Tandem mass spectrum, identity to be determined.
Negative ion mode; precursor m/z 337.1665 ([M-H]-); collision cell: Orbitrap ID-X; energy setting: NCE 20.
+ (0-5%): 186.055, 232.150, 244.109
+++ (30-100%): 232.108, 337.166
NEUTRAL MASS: 338.1743
FORMULA: C19H22N4O2
RDBE: 11
SMILES: O=C(Nc1cc(C2CCCC2)[nH]n1)C1CC(=O)N(c2ccccc2)C1
NAME: N-(5-cyclopentyl-1H-pyrazol-3-yl)-5-oxo-1-phenylpyrrolidine-3-carboxamide
